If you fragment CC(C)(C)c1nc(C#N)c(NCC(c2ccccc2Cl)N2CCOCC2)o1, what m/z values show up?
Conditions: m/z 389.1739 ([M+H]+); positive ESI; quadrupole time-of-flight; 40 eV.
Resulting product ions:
88.0760 | 100% (C4H10NO+); 176.0267 | 67% (C10H7ClN+); 149.0717 | 64% (C8H9N2O+)
219.0329 | 60%; 155.0611 | 50%; 180.0219 | 41% (C9H7ClNO+)
192.0223 | 40% (C10H7ClNO+); 267.0907 | 32%; 302.1066 | 28% (C16H17ClN3O+)
224.0843 | 27% (C12H15ClNO+); 149.0161 | 22% (C9H6Cl+); 246.0434 | 21% (C12H9ClN3O+)
152.0266 | 19% (C8H7ClN+); 287.0835 | 15%; 140.0499 | 14%
141.0575 | 13% (C10H7N+)
Collision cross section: 194.7
